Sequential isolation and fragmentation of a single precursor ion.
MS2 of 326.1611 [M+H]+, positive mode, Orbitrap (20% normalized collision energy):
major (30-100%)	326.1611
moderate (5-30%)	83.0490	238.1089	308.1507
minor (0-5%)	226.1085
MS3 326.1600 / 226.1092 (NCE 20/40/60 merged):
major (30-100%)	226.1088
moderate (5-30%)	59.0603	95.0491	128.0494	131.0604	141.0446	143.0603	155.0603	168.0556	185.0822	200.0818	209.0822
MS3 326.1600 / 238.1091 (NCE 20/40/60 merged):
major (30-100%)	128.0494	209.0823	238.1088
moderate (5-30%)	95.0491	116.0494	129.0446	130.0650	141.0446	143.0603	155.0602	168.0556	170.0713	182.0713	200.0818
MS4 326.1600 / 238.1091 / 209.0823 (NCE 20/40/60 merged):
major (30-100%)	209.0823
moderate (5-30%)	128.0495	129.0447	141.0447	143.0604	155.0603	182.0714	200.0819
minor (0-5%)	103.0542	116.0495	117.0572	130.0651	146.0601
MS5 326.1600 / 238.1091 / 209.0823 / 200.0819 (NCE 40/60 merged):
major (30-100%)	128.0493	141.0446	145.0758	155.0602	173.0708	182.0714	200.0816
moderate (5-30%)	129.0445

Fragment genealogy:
C17H20N5O2+, minus C5H8O2 gives C12H12N5+
C17H20N5O2+, minus C4H8O2 gives C13H12N5+, minus CH3N gives C12H9N4+
What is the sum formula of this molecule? C17H19N5O2. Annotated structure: Cc1nc(NCC2(O)CCOC2)c2cnn(-c3ccccc3)c2n1.
